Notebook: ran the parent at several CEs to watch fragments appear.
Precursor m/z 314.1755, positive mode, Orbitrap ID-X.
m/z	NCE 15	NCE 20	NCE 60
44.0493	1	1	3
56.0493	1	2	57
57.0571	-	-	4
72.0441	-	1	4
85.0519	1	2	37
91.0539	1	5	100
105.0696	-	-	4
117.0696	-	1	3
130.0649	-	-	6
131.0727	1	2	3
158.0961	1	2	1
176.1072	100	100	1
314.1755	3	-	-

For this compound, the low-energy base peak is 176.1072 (C11H14NO+) and the high-energy base peak is 91.0539 (C7H7+).
Precursor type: [M+H]+
Key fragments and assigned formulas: 176.1072 C11H14NO+, 91.0539 C7H7+, 85.0519 C4H7NO+, 56.0493 C3H6N+
Predicted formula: C19H23NO3
Which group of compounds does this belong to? Phenol ethers
Identify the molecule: Reboxetine
Elucidated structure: CCOc1ccccc1OC(c1ccccc1)C1CNCCO1
